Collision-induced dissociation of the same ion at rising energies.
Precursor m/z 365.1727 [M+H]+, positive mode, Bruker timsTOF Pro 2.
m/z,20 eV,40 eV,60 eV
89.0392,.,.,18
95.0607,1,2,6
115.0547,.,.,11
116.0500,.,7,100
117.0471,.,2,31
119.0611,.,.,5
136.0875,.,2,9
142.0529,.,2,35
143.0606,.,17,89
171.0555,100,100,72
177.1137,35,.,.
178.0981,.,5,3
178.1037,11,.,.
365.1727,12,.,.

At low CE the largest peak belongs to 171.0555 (C10H7N2O+); by high CE, 116.0500 (C8H6N+) is largest.
1. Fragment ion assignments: 177.1137 C9H13N4+, 171.0555 C10H7N2O+, 143.0606 C9H7N2+, 142.0529 C9H6N2+, 117.0471 C7H5N2+, 116.0500 C8H6N+, 89.0392 C7H5+
2. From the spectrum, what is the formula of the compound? C19H20N6O2
3. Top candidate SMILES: Cn1nccc1C1NC(=O)CCC1NC(=O)c1ccc(-n2cccn2)cc1
